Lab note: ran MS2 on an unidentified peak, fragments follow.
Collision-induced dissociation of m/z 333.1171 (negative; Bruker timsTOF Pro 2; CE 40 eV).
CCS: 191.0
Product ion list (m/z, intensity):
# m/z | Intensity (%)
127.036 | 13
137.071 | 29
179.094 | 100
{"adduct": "[M-H]-", "precursor_ion": "C16H15F2N4O2-", "fragments": "179.094 C8H11N4O-, 137.071 C7H9N2O-, 127.036 C7H5F2-", "formula": "C16H16F2N4O2", "rdbe": "10", "groups": "amide, phenol, aniline nitrogen, benzene ring, pyrrolidine, pyrimidine, aryl fluoride", "smiles": "c1(F)ccc(F)c(CC(=O)N2CCC(c3cc(O)nc(N)n3)C2)c1"}
